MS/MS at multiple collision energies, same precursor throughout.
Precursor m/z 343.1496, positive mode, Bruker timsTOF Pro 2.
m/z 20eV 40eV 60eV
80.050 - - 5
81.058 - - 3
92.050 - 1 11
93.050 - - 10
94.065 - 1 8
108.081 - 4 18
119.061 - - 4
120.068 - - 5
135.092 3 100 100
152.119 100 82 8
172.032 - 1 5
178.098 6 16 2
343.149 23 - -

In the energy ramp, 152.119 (C8H14N3+) starts as the base peak and 135.092 (C8H11N2+) ends as it.
Which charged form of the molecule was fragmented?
[M+H]+
Product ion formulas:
178.098 C9H12N3O+; 152.119 C8H14N3+; 135.092 C8H11N2+; 92.050 C6H6N+
What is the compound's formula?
C14H17F3N6O
Proposed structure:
CN(C)c1ccnc(CNC(=O)Nc2cn(C)nc2C(F)(F)F)c1
